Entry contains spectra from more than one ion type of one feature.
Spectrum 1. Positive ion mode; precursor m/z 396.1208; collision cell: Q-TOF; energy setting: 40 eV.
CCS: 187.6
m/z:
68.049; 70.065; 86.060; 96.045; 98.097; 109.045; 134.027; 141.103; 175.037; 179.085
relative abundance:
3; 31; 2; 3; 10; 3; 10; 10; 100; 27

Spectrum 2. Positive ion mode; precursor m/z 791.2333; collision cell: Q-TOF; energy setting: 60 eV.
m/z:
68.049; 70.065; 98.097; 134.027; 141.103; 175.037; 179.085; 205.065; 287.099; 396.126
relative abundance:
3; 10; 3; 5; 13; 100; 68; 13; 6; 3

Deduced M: 395.1135 from 396.1208 as [M+H]+, 395.1130 from 791.2333 as [2M+H]+.
formula	C15H20F3N3O4S
fragments	from the [2M+H]+ precursor, 175.037 C8H6F3O+, 134.027 C4H8NO2S+, 70.065 C4H8N+
smiles	CCNS(=O)(=O)C1CCN(C(=O)NCc2ccc(OC(F)(F)F)cc2)C1
